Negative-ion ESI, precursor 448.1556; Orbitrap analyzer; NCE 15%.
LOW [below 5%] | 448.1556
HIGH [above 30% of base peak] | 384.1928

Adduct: [M-H]-
Neutral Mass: 449.1621
Formula: C21H27N3O6S
Fragments: 384.1928 C21H26N3O4-
Neutral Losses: O2S (sulfur dioxide) to 384.1928
Groups: amide, aniline nitrogen, sulfonamide, benzene ring
Smiles: CCOc1cc(C(=O)Nc2ccc3c(c2)N(C)S(=O)(=O)N3C)cc(OCC)c1OCC
